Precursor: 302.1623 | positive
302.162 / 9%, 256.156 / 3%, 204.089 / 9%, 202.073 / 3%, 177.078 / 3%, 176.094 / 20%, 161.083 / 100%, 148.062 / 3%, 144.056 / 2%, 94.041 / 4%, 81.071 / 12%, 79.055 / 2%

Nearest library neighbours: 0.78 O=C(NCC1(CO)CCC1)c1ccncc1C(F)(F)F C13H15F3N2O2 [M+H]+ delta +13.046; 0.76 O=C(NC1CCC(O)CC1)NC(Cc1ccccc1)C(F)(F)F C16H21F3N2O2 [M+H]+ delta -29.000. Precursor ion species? [M+H]+. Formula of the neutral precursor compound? C15H19N5O2. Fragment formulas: 176.094 C8H10N5+; 161.083 C8H9N4+; 81.071 C6H9+. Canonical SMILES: CC1(C)CCC(c2nc(-c3cnc(C4CC4)nc3N)no2)O1. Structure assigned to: 2-cyclopropyl-5-[5-(5,5-dimethyloxolan-2-yl)-1,2,4-oxadiazol-3-yl]pyrimidin-4-amine. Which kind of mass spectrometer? Bruker timsTOF Pro 2. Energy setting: 40 eV.
